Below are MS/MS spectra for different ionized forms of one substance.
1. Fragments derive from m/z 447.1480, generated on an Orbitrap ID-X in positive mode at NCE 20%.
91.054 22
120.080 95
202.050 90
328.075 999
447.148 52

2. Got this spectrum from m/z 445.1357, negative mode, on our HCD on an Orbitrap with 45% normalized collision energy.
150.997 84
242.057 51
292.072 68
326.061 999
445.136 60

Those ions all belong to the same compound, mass 446.1407 from 447.1480 as [M+H]+, 446.1430 from 445.1357 as [M-H]-.
Which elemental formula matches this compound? C24H22N4O3S. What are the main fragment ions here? from the [M+H]+ precursor, 328.075 C16H14N3O3S+; 202.050 C11H8NO3+; 120.080 C8H10N+. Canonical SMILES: c1ccc(C(=O)Nc2nc3c(s2)CN(Cc2ccccc2)CC3)cc1N1C(=O)CCC1=O.
